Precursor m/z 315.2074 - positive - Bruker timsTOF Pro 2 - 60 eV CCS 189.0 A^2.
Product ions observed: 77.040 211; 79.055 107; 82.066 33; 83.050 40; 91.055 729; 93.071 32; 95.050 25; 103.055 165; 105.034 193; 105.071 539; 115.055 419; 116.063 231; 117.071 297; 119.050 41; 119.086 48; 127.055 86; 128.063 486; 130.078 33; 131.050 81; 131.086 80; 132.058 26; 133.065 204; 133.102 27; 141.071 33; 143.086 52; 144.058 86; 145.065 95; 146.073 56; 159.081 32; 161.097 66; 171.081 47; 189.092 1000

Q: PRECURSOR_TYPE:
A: [M+H]+
Q: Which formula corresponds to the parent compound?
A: C19H26N2O2
Q: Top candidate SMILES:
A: NC1CC(NC(=O)c2ccc(C3CCOCC3)cc2)C12CCC2
Q: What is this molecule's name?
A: N-{3-aminospiro[3.3]heptan-1-yl}-4-(oxan-4-yl)benzamide
